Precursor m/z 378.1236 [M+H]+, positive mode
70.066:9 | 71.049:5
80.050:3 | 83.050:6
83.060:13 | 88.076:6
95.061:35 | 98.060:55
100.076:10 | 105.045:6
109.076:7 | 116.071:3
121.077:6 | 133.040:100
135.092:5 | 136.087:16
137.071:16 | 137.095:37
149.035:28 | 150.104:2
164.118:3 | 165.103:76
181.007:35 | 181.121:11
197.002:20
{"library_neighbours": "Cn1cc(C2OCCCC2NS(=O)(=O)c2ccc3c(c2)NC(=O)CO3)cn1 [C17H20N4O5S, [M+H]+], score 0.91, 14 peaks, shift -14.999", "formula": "C16H19N5O4S", "precursor_ion": "C16H20N5O4S+", "smiles": "Cn1cc(C2OCCCC2NS(=O)(=O)c2ccc3[nH]c(=O)[nH]c3c2)cn1", "instrument": "Bruker timsTOF Pro 2", "collision_energy": "40 eV", "ccs": "190.4"}
